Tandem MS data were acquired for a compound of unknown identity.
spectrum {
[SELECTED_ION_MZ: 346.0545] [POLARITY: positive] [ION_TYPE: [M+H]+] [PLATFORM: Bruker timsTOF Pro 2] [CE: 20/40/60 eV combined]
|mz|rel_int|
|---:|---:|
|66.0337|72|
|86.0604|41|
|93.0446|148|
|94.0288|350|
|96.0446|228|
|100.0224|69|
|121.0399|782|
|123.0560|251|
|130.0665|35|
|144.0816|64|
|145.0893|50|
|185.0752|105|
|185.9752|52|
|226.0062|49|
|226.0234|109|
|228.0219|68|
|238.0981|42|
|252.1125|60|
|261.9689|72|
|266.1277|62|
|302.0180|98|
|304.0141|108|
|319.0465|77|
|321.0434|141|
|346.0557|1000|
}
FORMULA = C16H16BrN3O
NAME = 7-bromo-1-(4-methylpyrimidine-5-carbonyl)-2,3,4,5-tetrahydro-1H-1-benzazepine
SMILES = Cc1ncncc1C(=O)N1CCCCc2cc(Br)ccc21
